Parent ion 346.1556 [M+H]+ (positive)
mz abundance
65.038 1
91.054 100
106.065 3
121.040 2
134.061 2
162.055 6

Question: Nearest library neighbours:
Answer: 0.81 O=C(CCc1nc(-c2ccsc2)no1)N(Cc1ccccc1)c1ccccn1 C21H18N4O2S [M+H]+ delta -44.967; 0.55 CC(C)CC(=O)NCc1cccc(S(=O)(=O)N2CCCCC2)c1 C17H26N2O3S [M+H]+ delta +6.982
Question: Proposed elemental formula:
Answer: C21H19N3O2
Question: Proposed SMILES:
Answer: CNC(=O)c1cccc(C(=O)N(Cc2ccccc2)c2ccncc2)c1
Question: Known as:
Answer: N1-benzyl-N3-methyl-N1-(pyridin-4-yl)benzene-1,3-dicarboxamide
Question: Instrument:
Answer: Bruker timsTOF Pro 2
Question: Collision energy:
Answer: 40 eV
Question: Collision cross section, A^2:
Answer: 187.2
